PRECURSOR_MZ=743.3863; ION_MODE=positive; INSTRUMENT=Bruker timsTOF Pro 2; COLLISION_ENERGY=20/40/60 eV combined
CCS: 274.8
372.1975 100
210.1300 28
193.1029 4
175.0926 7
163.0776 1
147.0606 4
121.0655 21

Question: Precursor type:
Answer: [2M+H]+
Question: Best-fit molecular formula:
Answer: C22H26FNO3
Question: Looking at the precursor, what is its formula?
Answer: C44H53F2N2O6+
Question: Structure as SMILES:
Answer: O1CCC(CNC(=O)CCc2ccc(OC)cc2)(c2cccc(F)c2)CC1
